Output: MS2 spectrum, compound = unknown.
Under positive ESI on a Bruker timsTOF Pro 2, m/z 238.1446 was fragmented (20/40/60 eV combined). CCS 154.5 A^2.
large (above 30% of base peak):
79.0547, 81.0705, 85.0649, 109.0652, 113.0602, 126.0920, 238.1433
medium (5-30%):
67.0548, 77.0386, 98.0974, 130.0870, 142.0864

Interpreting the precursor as [M+H-H2O]+ gives M = 238.1446 + 17.0033, i.e. 255.1479 Da.
10 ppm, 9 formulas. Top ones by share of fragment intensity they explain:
C10H22FNO5 -1.2 ppm, 18%
C13H21NO4 +3.3 ppm, 100%
C11H23F2NOS +4.1 ppm, 20%
C11H18FN5O -6.5 ppm, 54%
C7H22N5O3P +7.3 ppm, 75%
The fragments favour C13H21NO4 (+3.3 ppm; RDBE 4).
Main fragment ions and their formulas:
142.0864 C7H12NO2+, loss of C6H8O
130.0870 C6H12NO2+, loss of C7H8O
126.0920 C7H12NO+, loss of C6H8O2
113.0602 C6H9O2+, loss of C7H11NO
109.0652 C7H9O+, loss of C6H11NO2
85.0649 C5H9O+, loss of C8H11NO2
81.0705 C6H9+, loss of C7H11NO3
79.0547 C6H7+, loss of C7H13NO3
77.0386 C6H5+, loss of C7H15NO3
Cleavage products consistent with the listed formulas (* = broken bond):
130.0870 *NC(=O)C1CCCOC1
109.0652 *CC(CC1CC1)C(*)=O
85.0649 *C1CCCOC1
81.0705 *CC(*)CC1CC1
Identity: 2-(cyclopropylmethyl)-3-[(oxan-3-yl)formamido]propanoic acid, C13H21NO4, structure N(CC(CC1CC1)C(=O)O)C(=O)C1CCCOC1.
